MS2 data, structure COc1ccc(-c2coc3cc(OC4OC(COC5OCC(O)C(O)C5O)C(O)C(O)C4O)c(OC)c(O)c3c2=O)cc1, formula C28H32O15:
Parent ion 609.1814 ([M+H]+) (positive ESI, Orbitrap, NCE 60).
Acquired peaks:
285.0393/2
299.0550/4 (C16H11O6+)
300.0627/100 (C16H12O6+)
315.0862/51 (C17H15O6+)
